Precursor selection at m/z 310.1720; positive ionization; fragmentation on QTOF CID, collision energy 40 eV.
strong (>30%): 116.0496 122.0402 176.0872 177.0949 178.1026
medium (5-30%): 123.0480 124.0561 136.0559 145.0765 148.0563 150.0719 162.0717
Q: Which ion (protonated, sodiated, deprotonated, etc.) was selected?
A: [M+H]+
Q: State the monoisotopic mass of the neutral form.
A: 309.1641
Q: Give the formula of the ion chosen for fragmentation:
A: C19H21FN3+
Q: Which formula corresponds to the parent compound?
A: C19H20FN3
Q: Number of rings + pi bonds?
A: 11
Q: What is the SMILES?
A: N#Cc1ccc(CNCC2CCN(c3ccc(F)cc3)C2)cc1
